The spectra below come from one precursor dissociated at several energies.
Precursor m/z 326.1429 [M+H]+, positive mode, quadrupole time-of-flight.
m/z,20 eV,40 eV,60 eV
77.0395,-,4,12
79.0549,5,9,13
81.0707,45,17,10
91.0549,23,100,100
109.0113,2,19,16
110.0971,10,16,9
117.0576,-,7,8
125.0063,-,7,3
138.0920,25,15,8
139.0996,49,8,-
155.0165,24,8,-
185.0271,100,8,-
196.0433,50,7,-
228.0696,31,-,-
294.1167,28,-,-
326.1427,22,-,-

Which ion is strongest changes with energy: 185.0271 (C8H9O3S+) at the low end, 91.0549 (C7H7+) at the high end.
Formula: C16H23NO4S
Smiles: COCc1ccccc1S(=O)(=O)N1CCOCC2(CCC2)C1
